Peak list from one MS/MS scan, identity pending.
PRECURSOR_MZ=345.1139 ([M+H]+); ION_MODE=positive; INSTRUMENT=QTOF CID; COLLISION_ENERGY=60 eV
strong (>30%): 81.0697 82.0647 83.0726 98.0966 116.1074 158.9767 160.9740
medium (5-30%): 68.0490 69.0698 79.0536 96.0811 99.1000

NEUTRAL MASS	344.1058
PRECURSOR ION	C16H23Cl2N2O2+
FRAGMENTS	158.9767 C7H5Cl2+; 116.1074 C6H14NO+; 98.0966 C6H12N+; 96.0811 C6H10N+; 83.0726 C5H9N+; 82.0647 C5H8N+; 81.0697 C6H9+; 79.0536 C6H7+
FORMULA	C16H22Cl2N2O2
RDBE	6
GROUPS	alcohol, urea, benzene ring, pyrrolidine, aryl chloride
NAME	N-[3-(2,4-dichlorophenyl)propyl]-2-(hydroxymethyl)-3-methylpyrrolidine-1-carboxamide
SMILES	CC1CCN(C(=O)NCCCc2ccc(Cl)cc2Cl)C1CO
